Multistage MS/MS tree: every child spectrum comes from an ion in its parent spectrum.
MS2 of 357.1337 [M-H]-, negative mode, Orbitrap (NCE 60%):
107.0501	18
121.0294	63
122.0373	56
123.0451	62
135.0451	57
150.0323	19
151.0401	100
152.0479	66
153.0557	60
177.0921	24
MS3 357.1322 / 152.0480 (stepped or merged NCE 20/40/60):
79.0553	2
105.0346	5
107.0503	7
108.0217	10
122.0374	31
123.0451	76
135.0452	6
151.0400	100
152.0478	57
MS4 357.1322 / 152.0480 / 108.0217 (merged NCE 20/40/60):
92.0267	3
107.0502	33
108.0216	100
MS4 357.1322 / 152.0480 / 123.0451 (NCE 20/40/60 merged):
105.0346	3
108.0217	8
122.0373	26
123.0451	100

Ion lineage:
C20H21O6-, minus C12H13O3 gives C8H8O3-, minus C2H4O gives C6H4O2-
C20H21O6-, minus C12H13O3 gives C8H8O3-, minus CHO gives C7H7O2-
Proposed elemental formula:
C20H22O6
Compound:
2-Hydroxy-6-[2-hydroxy-6-(hydroxymethyl)-4-methyl-phenoxy]-3-(3-methylbut-2-enyl)benzoic acid
Translate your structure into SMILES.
c1c(C)cc(O)c(Oc2ccc(CC=C(C)C)c(O)c2C(=O)O)c1CO
Organism(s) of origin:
Trichoderma harzianum, Talaromyces pinophilus
